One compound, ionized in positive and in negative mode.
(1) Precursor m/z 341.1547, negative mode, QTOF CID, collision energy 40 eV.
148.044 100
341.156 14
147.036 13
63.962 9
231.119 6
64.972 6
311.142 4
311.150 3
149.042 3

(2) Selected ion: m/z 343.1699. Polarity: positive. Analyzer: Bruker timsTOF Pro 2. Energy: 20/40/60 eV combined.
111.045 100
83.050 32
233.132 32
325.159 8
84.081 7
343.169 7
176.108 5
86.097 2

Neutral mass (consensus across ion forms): 342.1620 from 341.1547 as [M-H]-, 342.1626 from 343.1699 as [M+H]+
Formula: C16H26N2O4S
Fragments: from the [M+H]+ precursor, 325.159 C16H25N2O3S+, 233.132 C10H21N2O2S+, 111.045 C6H7O2+, 84.081 C5H10N+, 83.050 C5H7O+
Smiles: O=S(=O)(NC1CCCC1)C1CCCN(Cc2ccc(CO)o2)C1
